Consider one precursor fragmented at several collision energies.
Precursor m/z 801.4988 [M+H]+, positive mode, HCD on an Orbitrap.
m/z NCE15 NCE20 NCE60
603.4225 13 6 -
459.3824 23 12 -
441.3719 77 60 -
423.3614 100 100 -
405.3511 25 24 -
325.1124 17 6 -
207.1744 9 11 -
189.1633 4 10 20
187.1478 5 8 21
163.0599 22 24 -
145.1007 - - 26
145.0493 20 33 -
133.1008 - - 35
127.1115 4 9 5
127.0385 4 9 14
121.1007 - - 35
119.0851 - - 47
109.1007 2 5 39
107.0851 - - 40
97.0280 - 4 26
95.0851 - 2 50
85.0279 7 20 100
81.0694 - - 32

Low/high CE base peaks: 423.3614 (C30H47O+) / 85.0279 (C4H5O2+).
1. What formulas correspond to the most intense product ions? 603.4225 C36H59O7+, 459.3824 C30H51O3+, 441.3719 C30H49O2+, 423.3614 C30H47O+, 405.3511 C30H45+, 325.1124 C12H21O10+, 207.1744 C14H23O+, 189.1633 C14H21+
2. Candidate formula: C42H72O14
3. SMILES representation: C1(O)CC2(C)C(C(C)CCC(OC3OC(COC4OC(CO)C(O)C(O)C4O)C(O)C(O)C3O)C(C)(C)O)CCC2(C)C2CC=C3C(CCC(O)C3(C)C)C12C
4. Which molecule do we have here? Mogroside IIA1
